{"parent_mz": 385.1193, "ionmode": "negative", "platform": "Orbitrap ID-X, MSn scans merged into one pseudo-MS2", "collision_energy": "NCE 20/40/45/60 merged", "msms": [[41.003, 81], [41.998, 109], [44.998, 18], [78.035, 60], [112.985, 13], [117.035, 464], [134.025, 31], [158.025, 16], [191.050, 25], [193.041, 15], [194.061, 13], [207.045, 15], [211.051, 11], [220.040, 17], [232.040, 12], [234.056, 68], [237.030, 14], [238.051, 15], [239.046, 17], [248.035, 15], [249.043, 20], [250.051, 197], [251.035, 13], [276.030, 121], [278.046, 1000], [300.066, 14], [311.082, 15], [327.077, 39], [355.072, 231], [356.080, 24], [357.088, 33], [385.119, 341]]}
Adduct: [M-H]-
Formula: C23H18N2O4
Class: Flavonoids
Smiles: O=c1cc(-c2ccccc2OCC)oc2cc(NC(=O)c3ccncc3)ccc12
